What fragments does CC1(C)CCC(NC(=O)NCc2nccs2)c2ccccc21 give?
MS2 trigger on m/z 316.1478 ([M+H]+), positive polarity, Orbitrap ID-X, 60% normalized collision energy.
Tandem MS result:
(86.006 7%)(C3H4NS+) (98.006 93%)(C4H4NS+) (115.032 24%)(C4H7N2S+) (115.054 5%)(C9H7+) (116.016 23%) (117.070 100%)(C9H9+) (131.085 6%)(C10H11+) (159.117 10%)(C12H15+)
